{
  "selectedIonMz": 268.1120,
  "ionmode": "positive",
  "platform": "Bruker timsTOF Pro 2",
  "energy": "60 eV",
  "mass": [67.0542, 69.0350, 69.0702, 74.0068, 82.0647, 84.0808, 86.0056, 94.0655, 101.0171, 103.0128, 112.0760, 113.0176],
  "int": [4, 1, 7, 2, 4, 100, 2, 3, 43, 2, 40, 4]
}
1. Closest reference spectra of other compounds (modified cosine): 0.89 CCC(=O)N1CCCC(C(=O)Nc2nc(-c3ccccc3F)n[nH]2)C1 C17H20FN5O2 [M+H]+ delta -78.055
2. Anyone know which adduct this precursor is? [M+H]+
3. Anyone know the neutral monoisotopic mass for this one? 267.1041
4. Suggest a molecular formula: C12H17N3O2S
5. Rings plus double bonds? 6
6. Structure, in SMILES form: CCC(=O)N1CCCC(C(=O)Nc2nccs2)C1
